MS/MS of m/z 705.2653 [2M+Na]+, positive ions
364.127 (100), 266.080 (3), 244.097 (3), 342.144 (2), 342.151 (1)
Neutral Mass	341.1376
Formula	C18H19N3O4
Fragments	364.127 C18H19N3NaO4+; 266.080 C14H13NNaO3+
Rdbe	11
Smiles	CCc1nc(C2CCCN2C(=O)C2Cc3ccccc3C(=O)O2)no1
Instrument	Bruker timsTOF Pro 2
Collision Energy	40 eV
Ccs	248.7
